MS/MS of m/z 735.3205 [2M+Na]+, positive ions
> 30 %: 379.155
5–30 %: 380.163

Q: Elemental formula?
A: C19H21FN4O2
Q: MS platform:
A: Bruker timsTOF Pro 2
Q: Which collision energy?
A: 60 eV
Q: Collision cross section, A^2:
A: 271.8
